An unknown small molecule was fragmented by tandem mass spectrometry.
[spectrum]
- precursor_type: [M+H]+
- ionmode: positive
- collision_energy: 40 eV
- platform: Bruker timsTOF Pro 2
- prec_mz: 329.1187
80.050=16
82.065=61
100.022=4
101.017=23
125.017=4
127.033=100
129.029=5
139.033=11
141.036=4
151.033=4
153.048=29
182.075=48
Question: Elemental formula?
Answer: C15H16N6OS
Question: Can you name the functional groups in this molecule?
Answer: tertiary amine; pyridine; piperazine; thiazole
Question: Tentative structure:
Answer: c1ccc(-c2noc(CN3CCN(c4nccs4)CC3)n2)nc1
